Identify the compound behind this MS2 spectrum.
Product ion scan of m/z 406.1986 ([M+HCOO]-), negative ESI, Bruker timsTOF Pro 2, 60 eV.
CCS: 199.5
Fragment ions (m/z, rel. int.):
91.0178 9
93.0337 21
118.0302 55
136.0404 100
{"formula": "C19H27N3O4", "groups": "amide, benzene ring, piperidine", "name": "2-[3-(3-butanamidopiperidin-1-yl)-3-oxopropoxy]benzamide", "smiles": "CCCC(=O)NC1CCCN(C(=O)CCOc2ccccc2C(N)=O)C1"}
